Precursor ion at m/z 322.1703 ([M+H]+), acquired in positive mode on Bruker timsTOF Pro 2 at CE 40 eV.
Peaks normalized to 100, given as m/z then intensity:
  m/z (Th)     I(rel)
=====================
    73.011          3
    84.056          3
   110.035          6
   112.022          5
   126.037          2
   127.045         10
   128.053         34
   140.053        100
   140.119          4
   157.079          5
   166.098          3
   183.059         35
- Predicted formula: C15H23N5OS
- Formula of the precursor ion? C15H24N5OS+
- Annotate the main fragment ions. 183.059 C8H11N2OS+, 140.053 C7H10NS+, 128.053 C6H10NS+
- SMILES: Cc1csc(C(C)CNC(=O)Nc2cnn(CC(C)C)c2)n1
